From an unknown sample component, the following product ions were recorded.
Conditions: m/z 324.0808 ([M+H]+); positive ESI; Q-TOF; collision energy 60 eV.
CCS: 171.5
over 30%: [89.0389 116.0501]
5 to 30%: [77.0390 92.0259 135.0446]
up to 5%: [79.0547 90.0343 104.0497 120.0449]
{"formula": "C17H13N3O2S", "smiles": "COc1ccccc1-c1nnc(SCc2ccccc2C#N)o1"}
